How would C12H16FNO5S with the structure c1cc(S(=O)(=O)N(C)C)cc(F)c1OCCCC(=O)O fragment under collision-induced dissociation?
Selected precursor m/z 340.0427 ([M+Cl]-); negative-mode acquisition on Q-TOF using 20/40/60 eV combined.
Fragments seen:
110.018 (283), 126.012 (290), 173.979 (250), 218.029 (999, C8H9FNO3S-)
Collision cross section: 170.1
